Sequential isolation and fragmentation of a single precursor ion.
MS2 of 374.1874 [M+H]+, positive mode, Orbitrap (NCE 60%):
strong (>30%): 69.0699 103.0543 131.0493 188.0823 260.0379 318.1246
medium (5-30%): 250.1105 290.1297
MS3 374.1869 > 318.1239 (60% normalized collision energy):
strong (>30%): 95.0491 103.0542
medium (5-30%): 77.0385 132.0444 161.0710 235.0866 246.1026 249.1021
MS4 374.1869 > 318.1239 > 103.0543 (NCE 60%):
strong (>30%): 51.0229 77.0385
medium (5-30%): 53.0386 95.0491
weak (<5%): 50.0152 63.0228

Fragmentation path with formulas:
C23H24N3O2+ -(C4H8)-> C19H16N3O2+ -(C11H9N3O2)-> C8H7+
Question: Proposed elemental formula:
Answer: C23H23N3O2
Question: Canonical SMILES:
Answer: COc1ccc(-n2nc(-c3ccc4c(c3)CCC(C)(C)O4)cc2CC#N)cc1
